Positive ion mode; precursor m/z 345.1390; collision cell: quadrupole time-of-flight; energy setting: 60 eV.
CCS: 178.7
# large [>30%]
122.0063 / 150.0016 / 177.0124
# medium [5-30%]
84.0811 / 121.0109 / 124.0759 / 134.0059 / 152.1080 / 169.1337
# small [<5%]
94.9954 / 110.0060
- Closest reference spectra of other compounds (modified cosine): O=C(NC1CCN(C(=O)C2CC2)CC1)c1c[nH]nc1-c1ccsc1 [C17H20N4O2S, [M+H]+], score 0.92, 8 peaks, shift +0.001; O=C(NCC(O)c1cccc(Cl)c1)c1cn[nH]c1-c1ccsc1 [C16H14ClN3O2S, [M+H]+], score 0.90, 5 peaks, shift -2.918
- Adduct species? [M+H]+
- What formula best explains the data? C17H20N4O2S
- Elemental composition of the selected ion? C17H21N4O2S+
- Marker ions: 84.0811 = tetrahydropyridinium (piperidine type)
- Contained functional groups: amide; lactam; piperidine; thiophene; pyrazole
- Structure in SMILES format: [nH]1cc(C(=O)N2CCC(N3CCCC3=O)CC2)c(-c2ccsc2)n1
